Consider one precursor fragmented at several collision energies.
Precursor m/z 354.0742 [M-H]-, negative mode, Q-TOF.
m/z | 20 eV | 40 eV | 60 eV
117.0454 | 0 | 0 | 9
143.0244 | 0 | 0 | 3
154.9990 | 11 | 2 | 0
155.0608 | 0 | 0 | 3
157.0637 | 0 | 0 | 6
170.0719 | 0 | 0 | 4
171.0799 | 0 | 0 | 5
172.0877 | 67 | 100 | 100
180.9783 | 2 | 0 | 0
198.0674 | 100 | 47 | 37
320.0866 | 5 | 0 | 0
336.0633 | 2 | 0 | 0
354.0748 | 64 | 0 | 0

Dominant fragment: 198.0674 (C11H8N3O-) at low energy, 172.0877 (C10H10N3-) at high energy.
Interpreted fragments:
198.0674 C11H8N3O-; 172.0877 C10H10N3-; 154.9990 C7H7S2-
Which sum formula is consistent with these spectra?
C18H17N3OS2
Best-matching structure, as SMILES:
c1(C)c[nH]c(-c2ccccc2NC(=O)C2SCCc3sccc32)n1
Name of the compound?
N-[2-(4-methyl-1H-imidazol-2-yl)phenyl]-4H,6H,7H-thieno[3,2-c]thiopyran-4-carboxamide
